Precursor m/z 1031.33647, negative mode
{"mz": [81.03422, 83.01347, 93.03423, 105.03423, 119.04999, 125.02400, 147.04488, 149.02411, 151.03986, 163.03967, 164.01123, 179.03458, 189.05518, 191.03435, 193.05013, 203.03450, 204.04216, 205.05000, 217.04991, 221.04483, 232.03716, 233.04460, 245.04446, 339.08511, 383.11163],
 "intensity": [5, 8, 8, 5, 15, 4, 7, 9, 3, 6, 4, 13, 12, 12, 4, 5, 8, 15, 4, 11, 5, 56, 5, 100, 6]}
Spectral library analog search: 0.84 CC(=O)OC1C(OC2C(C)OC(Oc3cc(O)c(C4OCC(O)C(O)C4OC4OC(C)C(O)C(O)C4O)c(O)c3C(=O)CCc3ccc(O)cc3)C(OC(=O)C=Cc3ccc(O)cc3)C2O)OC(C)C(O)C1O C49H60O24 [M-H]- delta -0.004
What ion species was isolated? [M-H]-
Monoisotopic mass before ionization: 1032.3475
Anyone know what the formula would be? C49H60O24
Annotated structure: CC(=O)OC1C(C)OC(OC2C(C)OC(OC3C(C)OC(c4c(O)cc(OC5OC(CO)C(O)C5O)c(C(=O)CCc5ccc(O)cc5)c4O)C(O)C3O)C(O)C2OC(=O)C=Cc2ccc(O)cc2)C(O)C1O
Instrument: Orbitrap ID-X
Collision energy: stepped or merged NCE 20/30/60
